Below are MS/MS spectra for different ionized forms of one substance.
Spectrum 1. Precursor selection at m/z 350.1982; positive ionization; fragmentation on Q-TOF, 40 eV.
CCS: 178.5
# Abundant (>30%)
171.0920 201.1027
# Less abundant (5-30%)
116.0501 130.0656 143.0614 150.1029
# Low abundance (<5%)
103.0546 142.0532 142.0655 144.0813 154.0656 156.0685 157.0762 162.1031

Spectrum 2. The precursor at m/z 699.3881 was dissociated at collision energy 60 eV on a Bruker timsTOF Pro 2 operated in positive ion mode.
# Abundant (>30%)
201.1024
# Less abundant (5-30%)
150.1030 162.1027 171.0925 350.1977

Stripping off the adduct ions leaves 349.1909 from 350.1982 as [M+H]+; 349.1904 from 699.3881 as [2M+H]+.
formula: C20H23N5O
fragments: from the [M+H]+ precursor, 201.1027 C12H13N2O+, 171.0920 C11H11N2+, 150.1029 C8H12N3+, 130.0656 C9H8N+, 116.0501 C8H6N+
smiles: C1CC1c1nnc(CN2CCOC(c3cccc(C#N)c3)C2)n1C1CC1
